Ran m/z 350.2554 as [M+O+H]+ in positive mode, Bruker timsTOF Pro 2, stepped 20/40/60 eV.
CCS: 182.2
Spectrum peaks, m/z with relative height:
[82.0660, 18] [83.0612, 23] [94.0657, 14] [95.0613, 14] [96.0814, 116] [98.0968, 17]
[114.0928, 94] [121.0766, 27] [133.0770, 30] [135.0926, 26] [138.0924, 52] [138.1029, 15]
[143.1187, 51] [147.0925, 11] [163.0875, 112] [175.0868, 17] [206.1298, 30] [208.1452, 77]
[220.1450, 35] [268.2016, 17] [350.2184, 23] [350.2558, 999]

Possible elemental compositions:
C18H31N5O (+1.0 ppm), C17H35NO5 (+5.1 ppm), C18H36FNOS (+9.1 ppm); 8 CHNOPSFCl formulas within 10 ppm
What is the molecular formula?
C18H31N5O
What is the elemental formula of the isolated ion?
C18H32N5O2+
Peak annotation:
208.1452 C11H18N3O+, 163.0875 C9H11N2O+, 138.0924 C8H12NO+, 114.0928 C6H12NO+, 96.0814 C6H10N+
Elucidated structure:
CCN1C(=O)CCC(CNC2CCN(C)CC2)C1c1nccn1C
So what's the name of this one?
(5R,6S)-1-ethyl-6-(1-methyl-1H-imidazol-2-yl)-5-{[(1-methylpiperidin-4-yl)amino]methyl}piperidin-2-one
